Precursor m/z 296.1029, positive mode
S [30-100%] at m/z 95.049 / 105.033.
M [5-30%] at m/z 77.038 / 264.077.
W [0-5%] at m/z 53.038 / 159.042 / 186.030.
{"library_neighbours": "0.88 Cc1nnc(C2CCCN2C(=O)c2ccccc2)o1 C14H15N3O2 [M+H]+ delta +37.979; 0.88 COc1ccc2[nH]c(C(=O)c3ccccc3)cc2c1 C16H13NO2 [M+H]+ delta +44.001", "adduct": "[M+H]+", "neutral_mass": "295.0957", "candidate_formulas": "C16H13N3O3 (-0.2 ppm), C8H14F5N3O3 (+0.3 ppm), C10H19Cl2N5O (-3.5 ppm); 19 CHNOPSFCl formulas within 5 ppm", "formula": "C16H13N3O3", "diagnostic_ions": "105.033 = benzoyl; 77.038 = phenyl", "class": "Benzenoids > Benzene and substituted derivatives > Benzophenones", "name": "mebendazole", "smiles": "COC(=O)Nc1nc2ccc(C(=O)c3ccccc3)cc2[nH]1", "instrument": "Orbitrap ID-X", "collision_energy": "NCE 60%"}
